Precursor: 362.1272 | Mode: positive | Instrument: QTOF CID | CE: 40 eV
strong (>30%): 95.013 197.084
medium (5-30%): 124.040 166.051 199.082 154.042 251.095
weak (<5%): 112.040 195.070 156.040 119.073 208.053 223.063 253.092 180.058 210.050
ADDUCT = [M+H]+
FORMULA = C18H20ClN3O3
SMILES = O=C(NCCC(=O)N1CCN(c2ccc(Cl)cc2)CC1)c1ccoc1
NAME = N-{3-[4-(4-chlorophenyl)piperazin-1-yl]-3-oxopropyl}furan-3-carboxamide
